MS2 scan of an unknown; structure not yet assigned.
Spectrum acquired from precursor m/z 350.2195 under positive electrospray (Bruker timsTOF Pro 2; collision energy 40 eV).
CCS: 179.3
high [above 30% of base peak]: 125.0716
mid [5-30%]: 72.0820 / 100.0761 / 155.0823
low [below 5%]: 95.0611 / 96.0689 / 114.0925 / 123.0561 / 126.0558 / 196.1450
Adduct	[M+H]+
Fragments	155.0823 C7H11N2O2+, 125.0716 C6H9N2O+, 72.0820 C4H10N+
Formula	C17H27N5O3
Groups	methoxy, secondary amine, tertiary amine, morpholine, pyrazole
Smiles	CCN1CCOC(CNCc2cc(COC)on2)C1c1ccnn1C
